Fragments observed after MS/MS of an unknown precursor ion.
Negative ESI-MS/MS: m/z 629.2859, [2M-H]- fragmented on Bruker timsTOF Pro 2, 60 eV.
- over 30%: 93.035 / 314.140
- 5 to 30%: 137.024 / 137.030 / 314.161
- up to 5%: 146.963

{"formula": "C18H21NO4", "smiles": "c1cc(OCCNC(=O)C2CC3CC2C2CC32)ccc1C(=O)O"}
